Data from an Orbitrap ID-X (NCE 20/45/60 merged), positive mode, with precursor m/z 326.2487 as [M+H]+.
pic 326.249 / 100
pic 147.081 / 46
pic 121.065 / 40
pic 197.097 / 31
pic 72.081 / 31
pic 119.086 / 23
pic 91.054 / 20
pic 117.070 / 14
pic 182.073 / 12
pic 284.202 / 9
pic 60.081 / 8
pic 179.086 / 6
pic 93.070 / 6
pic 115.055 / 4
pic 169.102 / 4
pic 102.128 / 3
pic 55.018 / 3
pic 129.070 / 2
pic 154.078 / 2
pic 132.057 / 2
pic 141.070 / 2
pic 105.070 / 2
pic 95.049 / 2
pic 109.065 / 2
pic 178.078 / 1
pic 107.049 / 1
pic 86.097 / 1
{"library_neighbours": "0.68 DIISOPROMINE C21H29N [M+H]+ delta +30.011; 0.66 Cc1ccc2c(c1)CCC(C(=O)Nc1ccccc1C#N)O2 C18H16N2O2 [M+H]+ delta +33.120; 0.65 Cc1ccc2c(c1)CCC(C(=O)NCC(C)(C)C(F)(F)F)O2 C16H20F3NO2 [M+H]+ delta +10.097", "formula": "C22H31NO", "class": "Diphenylmethanes", "groups": "phenol, tertiary amine, benzene ring", "smiles": "Cc1ccc(O)c(C(CCN(C(C)C)C(C)C)c2ccccc2)c1", "name": "tolterodine"}
